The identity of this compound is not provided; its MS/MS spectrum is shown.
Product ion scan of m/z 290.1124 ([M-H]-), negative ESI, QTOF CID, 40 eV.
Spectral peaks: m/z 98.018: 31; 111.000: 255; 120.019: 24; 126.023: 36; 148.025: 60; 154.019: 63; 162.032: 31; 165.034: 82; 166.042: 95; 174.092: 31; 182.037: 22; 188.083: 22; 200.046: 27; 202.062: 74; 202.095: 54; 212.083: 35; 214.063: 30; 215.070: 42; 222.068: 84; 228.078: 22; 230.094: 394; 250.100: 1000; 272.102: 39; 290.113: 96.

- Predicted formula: C12H16F3N3O2
- Report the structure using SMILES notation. Cc1[nH]nc(C(F)(F)F)c1C(=O)N1CCCC(C)(O)C1
